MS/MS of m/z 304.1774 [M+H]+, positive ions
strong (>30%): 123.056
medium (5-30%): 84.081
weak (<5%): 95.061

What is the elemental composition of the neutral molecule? C15H21N5O2. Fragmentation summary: 123.056 C6H7N2O+; 95.061 C5H7N2+; 84.081 C5H10N+. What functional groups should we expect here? amide; pyrazole. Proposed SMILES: Cc1[nH]nc(C(=O)NC2CCCC2Oc2cnn(C)c2)c1C. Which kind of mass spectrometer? Bruker timsTOF Pro 2. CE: 60 eV. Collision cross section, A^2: 174.0.
